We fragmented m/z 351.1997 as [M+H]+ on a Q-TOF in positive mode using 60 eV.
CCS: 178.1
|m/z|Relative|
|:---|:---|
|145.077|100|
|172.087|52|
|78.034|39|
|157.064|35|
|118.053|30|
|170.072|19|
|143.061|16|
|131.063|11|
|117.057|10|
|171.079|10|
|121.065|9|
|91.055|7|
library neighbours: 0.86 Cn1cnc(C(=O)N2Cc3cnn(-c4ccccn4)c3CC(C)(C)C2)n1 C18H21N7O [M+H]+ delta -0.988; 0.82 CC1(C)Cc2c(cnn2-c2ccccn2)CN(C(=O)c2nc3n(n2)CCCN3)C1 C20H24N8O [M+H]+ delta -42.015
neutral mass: 350.1918
formula: C18H24F2N4O
smiles: c1nn(-c2ccccn2)c2c1CN(CCOCC(F)F)CC(C)(C)C2
